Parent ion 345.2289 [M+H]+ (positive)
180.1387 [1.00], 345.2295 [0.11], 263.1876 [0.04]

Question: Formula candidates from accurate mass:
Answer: C19H28N4O2 (+1.2 ppm), C14H28F4N4O (+4.9 ppm), C12H25FN10O (+5.6 ppm), C19H33FO2S (+9.0 ppm); 23 CHNOPSFCl formulas within 10 ppm
Question: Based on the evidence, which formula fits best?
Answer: C19H28N4O2
Question: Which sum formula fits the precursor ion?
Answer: C19H29N4O2+
Question: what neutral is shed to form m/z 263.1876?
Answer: C5H6O
Question: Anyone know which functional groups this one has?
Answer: amide, piperidine, pyrazole
Question: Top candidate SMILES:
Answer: c1(NC(=O)C2CC2C)cnn(CC2CCCCN2C(=O)C2CC2C)c1
Question: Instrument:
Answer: Bruker timsTOF Pro 2
Question: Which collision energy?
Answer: 20 eV
Question: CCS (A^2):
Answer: 261.1
